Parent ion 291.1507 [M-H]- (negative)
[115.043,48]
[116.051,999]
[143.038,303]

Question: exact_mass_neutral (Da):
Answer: 292.1576
Question: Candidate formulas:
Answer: C19H20N2O (+1.4 ppm), C17H25O2P (-4.2 ppm), C18H25ClO (-4.8 ppm); 16 CHNOPSFCl formulas within 10 ppm
Question: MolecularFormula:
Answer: C19H20N2O
Question: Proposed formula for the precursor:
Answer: C19H19N2O-
Question: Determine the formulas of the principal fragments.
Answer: 143.038 C9H5NO-; 116.051 C8H6N-; 115.043 C8H5N-
Question: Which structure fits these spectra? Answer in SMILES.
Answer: c1ccc2[nH]cc(C(=O)NC(c3ccccc3)C(C)C)c2c1
Question: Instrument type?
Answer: Bruker timsTOF Pro 2
Question: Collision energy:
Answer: 40 eV
Question: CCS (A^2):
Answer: 177.8
